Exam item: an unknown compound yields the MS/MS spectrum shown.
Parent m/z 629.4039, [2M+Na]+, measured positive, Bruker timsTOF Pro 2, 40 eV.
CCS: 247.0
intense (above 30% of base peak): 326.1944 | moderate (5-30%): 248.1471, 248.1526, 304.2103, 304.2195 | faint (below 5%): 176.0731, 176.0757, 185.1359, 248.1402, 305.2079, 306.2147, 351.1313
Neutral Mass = 303.2059
Precursor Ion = C32H50N10NaO2+
Fragments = 326.1944 C16H25N5NaO+; 248.1526 C12H18N5O+
Formula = C16H25N5O
Rdbe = 7
Groups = amide, pyrazole
Smiles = Cc1n[nH]c(C)c1CCNC(=O)c1cc(C)n(C(C)(C)C)n1
